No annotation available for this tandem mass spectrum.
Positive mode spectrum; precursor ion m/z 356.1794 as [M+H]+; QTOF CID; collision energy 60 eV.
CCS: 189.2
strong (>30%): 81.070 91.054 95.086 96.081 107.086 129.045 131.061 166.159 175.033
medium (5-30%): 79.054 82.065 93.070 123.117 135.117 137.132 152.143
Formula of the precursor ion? C20H26N3OS+. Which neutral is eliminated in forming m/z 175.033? C11H19NO. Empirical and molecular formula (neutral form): C20H25N3OS. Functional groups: amide; thioether; benzene ring; pyrrolidine; pyrimidine. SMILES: CC1(C)CC2CC(C)(CN2C(=O)CSc2ncnc3ccccc23)C1. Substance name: 2-(quinazolin-4-ylsulfanyl)-1-{1,3,3-trimethyl-6-azabicyclo[3.2.1]octan-6-yl}ethan-1-one.
